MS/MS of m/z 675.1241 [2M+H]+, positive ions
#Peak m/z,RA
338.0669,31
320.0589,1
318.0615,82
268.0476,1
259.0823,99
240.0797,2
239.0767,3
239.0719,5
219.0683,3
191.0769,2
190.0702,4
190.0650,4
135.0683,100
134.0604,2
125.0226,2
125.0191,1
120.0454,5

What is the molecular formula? C13H14F3NO4S
Ring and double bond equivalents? 6
What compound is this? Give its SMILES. CS(=O)(=O)c1ccc2c(c1)N(C(=O)CCC(F)(F)F)CCO2
Which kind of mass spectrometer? Bruker timsTOF Pro 2
CE: 60 eV
CCS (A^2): 226.6
